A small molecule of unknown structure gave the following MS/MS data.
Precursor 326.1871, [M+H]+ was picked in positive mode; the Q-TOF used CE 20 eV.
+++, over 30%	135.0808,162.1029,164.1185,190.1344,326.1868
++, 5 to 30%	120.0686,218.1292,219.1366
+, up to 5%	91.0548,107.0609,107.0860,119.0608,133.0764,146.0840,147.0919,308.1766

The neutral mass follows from [M+H]+ as 326.1871 - 1.0073 = 325.1798 Da.
Mass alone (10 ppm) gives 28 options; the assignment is C19H23N3O2, error +2.4 ppm, RDBE 10.
Fragment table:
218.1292 C12H16N3O+, loss of C7H8O
190.1344 C11H16N3+, loss of C8H8O2
164.1185 C9H14N3+, loss of C10H10O2
162.1029 C9H12N3+, loss of C10H12O2
135.0808 C9H11O+, loss of C10H13N3O
Annotation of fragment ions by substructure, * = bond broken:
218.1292 *C(C)C(=O)N1CCC(c2ccncn2)CC1
164.1185 *N1CCC(c2ccncn2)CC1
162.1029 *N1CCC(c2ccncn2)CC1
135.0808 *C(C)Oc1ccc(C)cc1
Final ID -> Cc1ccc(OC(C)C(=O)N2CCC(c3ccncn3)CC2)cc1 | C19H23N3O2
Can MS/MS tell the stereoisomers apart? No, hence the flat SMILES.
